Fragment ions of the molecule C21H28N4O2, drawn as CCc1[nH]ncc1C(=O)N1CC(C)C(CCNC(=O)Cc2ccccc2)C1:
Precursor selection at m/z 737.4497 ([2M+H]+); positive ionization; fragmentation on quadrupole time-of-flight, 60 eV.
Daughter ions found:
INTENSE, 30-100% | 247.182 [C15H23N2O+]
MODERATE, 5-30% | 112.112 [C7H14N+] / 123.056 [C6H7N2O+]
FAINT, 0-5% | 273.161 [C16H21N2O2+] / 369.230 [C21H29N4O2+]
